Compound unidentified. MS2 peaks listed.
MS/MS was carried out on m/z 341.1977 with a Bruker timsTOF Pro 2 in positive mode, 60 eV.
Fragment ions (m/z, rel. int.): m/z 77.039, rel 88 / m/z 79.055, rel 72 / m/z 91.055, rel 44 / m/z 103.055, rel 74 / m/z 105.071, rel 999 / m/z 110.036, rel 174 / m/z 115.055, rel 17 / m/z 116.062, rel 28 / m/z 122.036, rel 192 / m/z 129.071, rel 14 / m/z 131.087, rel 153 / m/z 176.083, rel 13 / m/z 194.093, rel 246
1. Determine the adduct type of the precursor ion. [M+H]+
2. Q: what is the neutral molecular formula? C19H24N4O2
3. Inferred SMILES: O=C(Nc1ccnn1CC1CCOC1)N1CCCc2ccccc2C1
